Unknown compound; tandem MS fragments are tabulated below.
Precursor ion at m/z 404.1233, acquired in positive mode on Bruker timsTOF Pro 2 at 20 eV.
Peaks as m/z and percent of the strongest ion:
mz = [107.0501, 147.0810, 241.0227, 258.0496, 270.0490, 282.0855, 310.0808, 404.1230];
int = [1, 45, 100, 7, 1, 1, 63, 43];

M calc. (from [M+H]+): 404.1233 - 1.0073 = 403.1160 Da
The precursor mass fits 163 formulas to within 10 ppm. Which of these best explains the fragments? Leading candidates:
C17H18ClN7O3 +0.1 ppm, 100%
C14H21N5O7S -0.4 ppm, 100%
C16H18N7O4P +0.6 ppm, 100%
C22H17N3O5 -2.0 ppm, 100%
C20H16F3N3O3 +4.1 ppm, 100%
C20H16F3N3O3 and C22H17N3O5 tie on the fragments. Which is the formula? C20H16F3N3O3 (+4.1 ppm, RDBE 13).
Can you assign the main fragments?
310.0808 C14H11F3N3O2+, loss of C6H6O
258.0496 C10H7F3N3O2+, loss of C10H10O
241.0227 C10H4F3N2O2+, loss of C10H13NO
147.0810 C10H11O+, loss of C10H6F3N3O2
Fragment-to-structure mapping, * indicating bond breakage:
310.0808 *C1CCCN1C(=O)c1cccc(-c2noc(C(F)(F)F)n2)c1
258.0496 *N(*)C(=O)c1cccc(-c2noc(C(F)(F)F)n2)c1
241.0227 *C(=O)c1cccc(-c2noc(C(F)(F)F)n2)c1
147.0810 *CCCC(*)c1ccc(O)cc1
Result: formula C20H16F3N3O3, SMILES c1cc(O)ccc1C1CCCN1C(=O)c1cccc(-c2noc(C(F)(F)F)n2)c1
